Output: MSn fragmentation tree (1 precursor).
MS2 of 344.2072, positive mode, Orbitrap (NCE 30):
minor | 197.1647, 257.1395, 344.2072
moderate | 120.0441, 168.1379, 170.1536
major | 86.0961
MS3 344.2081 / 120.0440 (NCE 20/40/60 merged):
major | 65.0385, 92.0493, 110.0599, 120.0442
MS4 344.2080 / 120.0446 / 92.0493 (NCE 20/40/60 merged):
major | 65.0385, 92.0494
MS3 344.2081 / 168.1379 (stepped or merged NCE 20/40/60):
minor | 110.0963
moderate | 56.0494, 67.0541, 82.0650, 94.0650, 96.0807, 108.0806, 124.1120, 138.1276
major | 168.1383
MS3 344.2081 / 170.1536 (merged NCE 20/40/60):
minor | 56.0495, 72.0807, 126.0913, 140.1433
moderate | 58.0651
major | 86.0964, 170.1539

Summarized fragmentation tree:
C18H26N5O2+, minus C11H20N4O gives C7H6NO+, minus CO gives C6H6N+
C18H26N5O2+, minus C8H8N4O gives C10H18NO+
C18H26N5O2+, minus C8H6N4O gives C10H20NO+
Q: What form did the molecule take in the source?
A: [M+H]+
Q: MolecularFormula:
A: C18H25N5O2
Q: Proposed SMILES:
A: CCN(CC)CC12COCC1CN(C(=O)c1nnn3ccccc13)C2
